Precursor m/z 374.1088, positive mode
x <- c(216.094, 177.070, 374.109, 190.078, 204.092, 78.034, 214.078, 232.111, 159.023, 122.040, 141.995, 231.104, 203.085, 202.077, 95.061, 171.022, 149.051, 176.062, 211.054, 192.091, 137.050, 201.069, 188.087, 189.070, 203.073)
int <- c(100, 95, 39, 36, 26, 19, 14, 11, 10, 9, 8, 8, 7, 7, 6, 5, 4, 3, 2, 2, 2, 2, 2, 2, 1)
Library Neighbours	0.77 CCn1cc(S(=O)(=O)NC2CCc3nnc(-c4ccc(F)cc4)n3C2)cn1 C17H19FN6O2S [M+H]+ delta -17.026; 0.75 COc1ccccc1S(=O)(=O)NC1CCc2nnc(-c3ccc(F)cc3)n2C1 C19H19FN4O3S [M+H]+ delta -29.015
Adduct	[M+H]+
Formula	C17H16FN5O2S
Fragments	231.104 C12H12FN4+; 216.094 C12H11FN3+; 214.078 C12H9FN3+; 190.078 C10H9FN3+; 176.062 C9H7FN3+; 171.022 C6H7N2O2S+; 141.995 C5H4NO2S+; 78.034 C5H4N+
Smiles	O=S(=O)(NC1CCc2nnc(-c3ccc(F)cc3)n2C1)c1cccnc1
Instrument	Bruker timsTOF Pro 2
Collision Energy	40 eV
Ccs	184.0
